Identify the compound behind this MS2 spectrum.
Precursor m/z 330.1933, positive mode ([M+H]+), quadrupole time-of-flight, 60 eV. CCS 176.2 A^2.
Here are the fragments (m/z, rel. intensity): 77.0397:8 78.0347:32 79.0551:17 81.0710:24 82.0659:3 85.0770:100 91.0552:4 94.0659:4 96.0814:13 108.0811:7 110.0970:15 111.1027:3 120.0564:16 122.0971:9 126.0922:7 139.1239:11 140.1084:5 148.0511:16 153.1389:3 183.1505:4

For [M+H]+ the neutral molecule weighs 330.1933 - 1.0073 = 329.1860.
Tolerance 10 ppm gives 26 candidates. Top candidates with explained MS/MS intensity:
C14H24FN5O3 -0.9 ppm, 94%
C15H28N3O3P -2.4 ppm, 94%
C17H23N5O2 +2.6 ppm, 96%
The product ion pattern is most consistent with C17H23N5O2 (mass error +2.6 ppm, RDBE 9).
Formulas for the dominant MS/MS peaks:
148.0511 C7H6N3O+, loss of C10H18N2O
139.1239 C8H15N2+, loss of C9H9N3O2
120.0564 C6H6N3+, loss of C11H18N2O2
110.0970 C7H12N+, loss of C10H12N4O2
96.0814 C6H10N+, loss of C11H14N4O2
85.0770 C4H9N2+, loss of C13H15N3O2
81.0710 C6H9+, loss of C11H15N5O2
79.0551 C6H7+, loss of C11H17N5O2
78.0347 C5H4N+, loss of C12H20N4O2
Our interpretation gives 7-{[3-(pyridin-2-yl)-1,2,4-oxadiazol-5-yl]methyl}-3-oxa-7,10-diazaspiro[5.6]dodecane (C17H23N5O2): c1ccc(-c2noc(CN3CCNCCC34CCOCC4)n2)nc1
